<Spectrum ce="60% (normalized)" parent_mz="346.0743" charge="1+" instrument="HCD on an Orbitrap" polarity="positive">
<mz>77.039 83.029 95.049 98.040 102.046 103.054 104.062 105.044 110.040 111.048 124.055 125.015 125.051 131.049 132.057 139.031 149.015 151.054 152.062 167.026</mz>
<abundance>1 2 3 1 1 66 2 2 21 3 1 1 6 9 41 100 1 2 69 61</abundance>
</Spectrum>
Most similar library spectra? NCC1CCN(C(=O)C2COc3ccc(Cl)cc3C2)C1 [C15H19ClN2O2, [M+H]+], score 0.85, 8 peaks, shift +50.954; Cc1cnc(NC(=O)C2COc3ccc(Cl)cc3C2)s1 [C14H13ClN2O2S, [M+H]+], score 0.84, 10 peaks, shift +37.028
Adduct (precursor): [M+H]+
Exact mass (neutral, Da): 345.0680
Candidate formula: C17H13ClFN3O2
Write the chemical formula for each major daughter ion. 167.026 C9H8ClO+, 152.062 C7H7FN3+, 139.031 C8H8Cl+, 131.049 C9H7O+, 103.054 C8H7+
Predicted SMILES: O=C(Nc1n[nH]c2ccc(F)cc12)C1CCOc2ccc(Cl)cc21
